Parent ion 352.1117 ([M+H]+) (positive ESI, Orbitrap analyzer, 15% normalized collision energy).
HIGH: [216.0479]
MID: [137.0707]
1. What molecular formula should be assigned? C19H17N3O2S
2. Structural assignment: NC(=O)c1cccc(NC(=O)c2c(-n3cccc3)sc3c2CCC3)c1
